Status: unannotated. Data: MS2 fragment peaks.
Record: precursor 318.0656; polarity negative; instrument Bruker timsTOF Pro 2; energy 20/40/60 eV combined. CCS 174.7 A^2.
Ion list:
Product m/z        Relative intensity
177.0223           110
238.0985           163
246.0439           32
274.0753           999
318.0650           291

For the [M-H]- case the neutral comes to 318.0656 + 1.0073 = 319.0729 Da.
Accurate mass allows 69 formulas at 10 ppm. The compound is C15H14ClN3O3 (+1.6 ppm, 10 rings plus double bonds).
Assigned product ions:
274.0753 C14H13ClN3O-, loss of carbon dioxide (CO2)
246.0439 C12H9ClN3O-, loss of C3H4O2
238.0985 C14H12N3O-, loss of CHClO2
177.0223 C9H6ClN2-, loss of C6H7NO3
All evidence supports C15H14ClN3O3 with the connectivity O=C(O)C1CCCN1C(=O)c1cc(-c2ccccc2Cl)[nH]n1.
